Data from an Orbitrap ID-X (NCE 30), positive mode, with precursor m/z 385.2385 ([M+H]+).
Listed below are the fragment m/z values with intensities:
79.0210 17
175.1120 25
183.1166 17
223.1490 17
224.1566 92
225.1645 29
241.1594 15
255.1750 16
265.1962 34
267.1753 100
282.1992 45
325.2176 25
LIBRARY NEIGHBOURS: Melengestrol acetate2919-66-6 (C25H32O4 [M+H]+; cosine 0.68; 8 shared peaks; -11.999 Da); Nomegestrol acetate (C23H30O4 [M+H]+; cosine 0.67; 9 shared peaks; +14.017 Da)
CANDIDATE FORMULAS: C21H33FO5 (+0.1 ppm), C24H32O4 (+3.0 ppm), C14H30F2N6O4 (+4.1 ppm), C16H36N2O6S (+4.7 ppm); 23 CHNOPSFCl formulas within 5 ppm
FORMULA: C24H32O4
FRAGMENTS: 325.2176 C22H29O2+; 282.1992 C20H26O+; 267.1753 C19H23O+; 265.1962 C20H25+; 225.1645 C17H21+; 224.1566 C17H20+; 223.1490 C17H19+; 175.1120 C12H15O+
